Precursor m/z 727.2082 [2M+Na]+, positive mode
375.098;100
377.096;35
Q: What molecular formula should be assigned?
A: C19H17ClN4O
Q: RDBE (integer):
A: 13
Q: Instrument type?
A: Bruker timsTOF Pro 2
Q: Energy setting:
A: 20/40/60 eV combined
Q: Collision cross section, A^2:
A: 259.3
